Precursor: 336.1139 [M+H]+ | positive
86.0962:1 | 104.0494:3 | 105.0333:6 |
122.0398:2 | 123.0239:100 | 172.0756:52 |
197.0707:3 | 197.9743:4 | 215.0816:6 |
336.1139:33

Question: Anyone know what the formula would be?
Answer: C19H14FN3O2
Question: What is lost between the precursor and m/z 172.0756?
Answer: C8H5FN2O
Question: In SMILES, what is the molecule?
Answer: Cc1oc(-c2ccccc2)nc1Cc1noc(-c2cccc(F)c2)n1
Question: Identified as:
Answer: 5-(3-fluorophenyl)-3-[(5-methyl-2-phenyl-1,3-oxazol-4-yl)methyl]-1,2,4-oxadiazole
Question: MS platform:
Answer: Orbitrap ID-X
Question: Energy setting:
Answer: NCE 30%
